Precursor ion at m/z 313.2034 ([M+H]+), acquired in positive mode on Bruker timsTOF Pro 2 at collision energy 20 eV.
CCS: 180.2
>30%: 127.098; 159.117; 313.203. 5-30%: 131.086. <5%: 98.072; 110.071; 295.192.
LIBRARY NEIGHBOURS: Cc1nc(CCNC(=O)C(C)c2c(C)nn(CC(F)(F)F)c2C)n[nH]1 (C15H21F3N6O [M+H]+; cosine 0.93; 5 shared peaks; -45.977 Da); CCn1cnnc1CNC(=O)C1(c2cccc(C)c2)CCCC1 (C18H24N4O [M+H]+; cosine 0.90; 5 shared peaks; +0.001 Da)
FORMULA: C18H24N4O
SMILES: c1(CNC(=O)C2(c3cc(C)cc(C)c3)CCC2)nncn1CC
NAME: 1-(3,5-dimethylphenyl)-N-[(4-ethyl-4H-1,2,4-triazol-3-yl)methyl]cyclobutane-1-carboxamide
